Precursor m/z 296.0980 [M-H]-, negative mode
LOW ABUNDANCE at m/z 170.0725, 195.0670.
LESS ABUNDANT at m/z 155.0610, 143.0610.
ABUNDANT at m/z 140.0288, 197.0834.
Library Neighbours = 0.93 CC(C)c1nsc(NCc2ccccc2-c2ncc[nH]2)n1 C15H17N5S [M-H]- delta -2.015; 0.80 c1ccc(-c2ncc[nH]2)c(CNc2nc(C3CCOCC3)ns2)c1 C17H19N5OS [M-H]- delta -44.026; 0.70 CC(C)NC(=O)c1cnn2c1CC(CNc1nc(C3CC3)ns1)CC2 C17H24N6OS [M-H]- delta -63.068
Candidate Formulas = C16H21Cl2N (+0.6 ppm), C15H15N5S (+1.5 ppm), C11H21ClFN3OS (-8.5 ppm); 33 CHNOPSFCl formulas within 10 ppm
Formula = C15H15N5S
Smiles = c1ccc(-c2ncc[nH]2)c(CNc2nc(C3CC3)ns2)c1
Instrument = Bruker timsTOF Pro 2
Collision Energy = 40 eV
Ccs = 171.3
